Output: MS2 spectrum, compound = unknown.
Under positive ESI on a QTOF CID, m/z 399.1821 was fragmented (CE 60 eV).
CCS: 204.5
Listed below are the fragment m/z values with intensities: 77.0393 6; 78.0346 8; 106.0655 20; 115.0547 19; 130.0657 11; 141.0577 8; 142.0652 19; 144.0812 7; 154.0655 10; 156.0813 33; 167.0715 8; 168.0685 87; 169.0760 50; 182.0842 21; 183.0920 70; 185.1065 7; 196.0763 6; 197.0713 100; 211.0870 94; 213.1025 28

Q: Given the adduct [M+H]+, what is the neutral mass? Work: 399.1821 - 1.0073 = 398.1748 Da.
formula_candidates=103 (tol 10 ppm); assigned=C24H22N4O2; error=+1.4 ppm; rdbe=16
Here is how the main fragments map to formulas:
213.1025 C13H13N2O+, loss of C11H10N2O
211.0870 C13H11N2O+, loss of C11H12N2O
197.0713 C12H9N2O+, loss of C12H14N2O
183.0920 C12H11N2+, loss of C12H12N2O2
182.0842 C12H10N2+, loss of C12H13N2O2
169.0760 C11H9N2+, loss of C13H14N2O2
168.0685 C11H8N2+, loss of C13H15N2O2
156.0813 C11H10N+, loss of C13H13N3O2
106.0655 C7H8N+, loss of C17H15N3O2
Fragment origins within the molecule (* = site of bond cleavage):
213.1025 *C(=O)c1ccc(N(C)c2ccccc2)nc1
211.0870 *C(=O)c1ccc(N(C)c2ccccc2)nc1
197.0713 *C(=O)c1ccc(N(*)c2ccccc2)nc1
183.0920 *c1ccc(N(C)c2ccccc2)nc1
Hence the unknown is CN(c1ccccc1)c1ccc(C(=O)N2CCC3(C2)C(=O)Nc2ccccc23)cn1, corresponding to C24H22N4O2.
